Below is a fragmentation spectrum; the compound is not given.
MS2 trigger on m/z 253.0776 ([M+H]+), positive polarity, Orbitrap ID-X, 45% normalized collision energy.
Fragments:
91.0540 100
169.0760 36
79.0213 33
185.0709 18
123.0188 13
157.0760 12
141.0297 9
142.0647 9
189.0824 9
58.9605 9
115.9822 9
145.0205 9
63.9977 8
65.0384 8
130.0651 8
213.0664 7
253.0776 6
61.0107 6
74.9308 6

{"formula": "C12H10F2N2O2", "smiles": "c1(C(=O)O)cnn(-c2ccccc2C)c1C(F)F", "name": "5-(difluoromethyl)-1-(2-methylphenyl)-1H-pyrazole-4-carboxylic acid"}
